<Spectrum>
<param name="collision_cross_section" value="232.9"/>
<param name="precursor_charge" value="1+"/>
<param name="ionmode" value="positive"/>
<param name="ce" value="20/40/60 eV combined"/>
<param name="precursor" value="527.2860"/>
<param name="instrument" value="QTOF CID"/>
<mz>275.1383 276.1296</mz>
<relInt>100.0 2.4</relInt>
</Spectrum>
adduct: [2M+Na]+
neutral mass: 252.1474
formula: C13H20N2O3
